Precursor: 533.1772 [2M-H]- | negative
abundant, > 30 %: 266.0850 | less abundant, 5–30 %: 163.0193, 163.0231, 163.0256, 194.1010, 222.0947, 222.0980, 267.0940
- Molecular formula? C13H17NO3S
- Which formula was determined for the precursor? C26H33N2O6S2-
- Annotate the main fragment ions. 266.0850 C13H16NO3S-, 222.0947 C12H16NOS-, 194.1010 C11H16NS-, 163.0231 C9H7OS-
- RDBE: 6
- Structural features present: carboxylic acid; amide; thiophene
- Propose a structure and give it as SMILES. CCN(CC(=O)O)C(=O)C1CC1c1sccc1C
- Name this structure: 2-{N-ethyl-1-[2-(3-methylthiophen-2-yl)cyclopropyl]formamido}acetic acid
- Which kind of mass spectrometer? Bruker timsTOF Pro 2
- Collision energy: 40 eV
- CCS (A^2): 222.5
